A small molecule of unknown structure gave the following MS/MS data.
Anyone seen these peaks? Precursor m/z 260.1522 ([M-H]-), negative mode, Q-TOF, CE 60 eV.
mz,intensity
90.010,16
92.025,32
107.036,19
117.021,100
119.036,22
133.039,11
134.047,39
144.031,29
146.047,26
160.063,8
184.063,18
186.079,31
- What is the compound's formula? C13H19N5O
- Any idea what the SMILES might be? CC(C)COC1CCN(c2ncnc3nc[nH]c23)C1
